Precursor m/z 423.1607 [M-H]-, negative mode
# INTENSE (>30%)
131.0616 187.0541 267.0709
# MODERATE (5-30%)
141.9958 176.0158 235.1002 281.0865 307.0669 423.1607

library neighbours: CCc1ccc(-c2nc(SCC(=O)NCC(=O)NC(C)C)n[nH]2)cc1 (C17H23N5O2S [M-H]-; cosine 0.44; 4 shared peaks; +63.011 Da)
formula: C21H24N6O2S
fragments: 281.0865 C15H13N4S-; 267.0709 C14H11N4S-; 235.1002 C14H11N4-; 187.0541 C7H11N2O2S-; 141.9958 C5H4NO2S-
smiles: Cc1ccccc1-n1c(SCC(=O)NC(C)C(=O)N(C)C)nnc1-c1ccncc1
instrument: Bruker timsTOF Pro 2
collision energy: 20/40/60 eV combined
ccs: 195.6
